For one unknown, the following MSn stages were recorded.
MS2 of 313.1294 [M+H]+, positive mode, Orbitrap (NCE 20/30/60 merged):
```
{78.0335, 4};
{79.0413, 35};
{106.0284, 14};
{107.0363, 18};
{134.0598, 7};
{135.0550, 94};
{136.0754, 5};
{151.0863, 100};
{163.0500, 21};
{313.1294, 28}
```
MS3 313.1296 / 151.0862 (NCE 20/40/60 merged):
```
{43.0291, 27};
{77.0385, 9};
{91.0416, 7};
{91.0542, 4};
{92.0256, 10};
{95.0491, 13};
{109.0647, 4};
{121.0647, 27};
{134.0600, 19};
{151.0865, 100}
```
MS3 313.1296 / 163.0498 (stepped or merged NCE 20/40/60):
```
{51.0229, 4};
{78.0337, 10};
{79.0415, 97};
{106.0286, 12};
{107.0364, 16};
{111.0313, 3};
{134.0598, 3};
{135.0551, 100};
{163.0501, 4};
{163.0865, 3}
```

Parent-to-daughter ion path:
C16H17N4O3+, minus C8H6N2O2 gives C8H11N2O+
C16H17N4O3+, minus C8H10N2O gives C8H7N2O2+
FORMULA	C16H16N4O3
SMILES	COc1ccc(C=NNC(=O)CNC(=O)c2ccncc2)cc1
